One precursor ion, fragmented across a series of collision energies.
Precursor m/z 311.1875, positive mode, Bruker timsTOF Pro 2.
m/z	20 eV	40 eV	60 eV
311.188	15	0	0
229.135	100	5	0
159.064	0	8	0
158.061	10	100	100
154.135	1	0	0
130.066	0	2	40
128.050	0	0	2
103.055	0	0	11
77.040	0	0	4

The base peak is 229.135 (C14H17N2O+) when the collision energy is low and 158.061 (C10H8NO+) when it is high.
So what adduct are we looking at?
[M+H]+
Label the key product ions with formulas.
229.135 C14H17N2O+, 158.061 C10H8NO+, 130.066 C9H8N+
Based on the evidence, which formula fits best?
C18H22N4O
SMILES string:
Cc1[nH]c2ccccc2c1C(=O)NCC(C)Cn1ccnc1C
